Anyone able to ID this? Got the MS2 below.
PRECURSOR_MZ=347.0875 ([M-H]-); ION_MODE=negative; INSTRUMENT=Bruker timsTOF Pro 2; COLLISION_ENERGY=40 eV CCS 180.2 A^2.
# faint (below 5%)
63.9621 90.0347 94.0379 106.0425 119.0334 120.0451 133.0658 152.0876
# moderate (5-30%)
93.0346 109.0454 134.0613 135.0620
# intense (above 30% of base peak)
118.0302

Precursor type [M-H]-; M(neutral) = 347.0875 + 1.0073 = 348.0948 Da.
Of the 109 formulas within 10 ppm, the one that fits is C17H17FN2O3S (+1.1 ppm, RDBE 10).
Product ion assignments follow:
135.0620 C9H8F-, loss of C8H8N2O3S
134.0613 C8H8NO-, loss of C9H8FNO2S
118.0302 C7H4NO-, loss of C10H12FNO2S
109.0454 C7H6F-, loss of C10H10N2O3S
Substructure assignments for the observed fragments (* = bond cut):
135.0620 *CCCc1cccc(F)c1
134.0613 *Cc1noc2ccccc12
118.0302 *c1noc2ccccc12
109.0454 *Cc1cccc(F)c1
Pretty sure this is O=S(=O)(Cc1noc2ccccc12)NCCCc1cccc(F)c1 - formula checks out as C17H17FN2O3S.
